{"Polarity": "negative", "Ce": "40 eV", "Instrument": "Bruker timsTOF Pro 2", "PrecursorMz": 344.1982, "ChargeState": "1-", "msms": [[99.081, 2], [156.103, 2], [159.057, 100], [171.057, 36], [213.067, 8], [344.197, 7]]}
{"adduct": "[M-H]-", "formula": "C19H27N3O3", "name": "N-(2-hydroxy-2,3-dimethylpentyl)-4-(4-oxo-3,4-dihydroquinazolin-2-yl)butanamide", "smiles": "CCC(C)C(C)(O)CNC(=O)CCCc1nc2ccccc2c(=O)[nH]1"}
